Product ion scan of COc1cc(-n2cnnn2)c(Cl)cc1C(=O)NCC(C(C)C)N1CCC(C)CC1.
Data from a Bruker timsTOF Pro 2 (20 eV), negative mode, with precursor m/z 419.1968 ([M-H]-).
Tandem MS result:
181.0175 : 100, 209.0240 : 99 (C8H6ClN4O-), 419.1955 : 44 (C20H28ClN6O2-), 165.9955 : 36, 405.1788 : 3 (C19H26ClN6O2-), 182.0256 : 2, 118.0299 : 2
